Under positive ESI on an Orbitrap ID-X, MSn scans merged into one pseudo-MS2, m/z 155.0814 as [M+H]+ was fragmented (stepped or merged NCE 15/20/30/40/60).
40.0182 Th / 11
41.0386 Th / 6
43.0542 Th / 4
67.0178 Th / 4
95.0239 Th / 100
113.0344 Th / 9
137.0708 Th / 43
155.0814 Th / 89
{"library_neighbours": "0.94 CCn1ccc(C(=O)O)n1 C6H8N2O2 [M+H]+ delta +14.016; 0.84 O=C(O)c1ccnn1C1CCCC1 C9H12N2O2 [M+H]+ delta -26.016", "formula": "C7H10N2O2", "neutral_losses": "H2O (water) to 137.0708, C3H6 (propene) to 113.0344", "groups": "carboxylic acid, pyrazole", "smiles": "CC(C)n1ccc(C(=O)O)n1"}
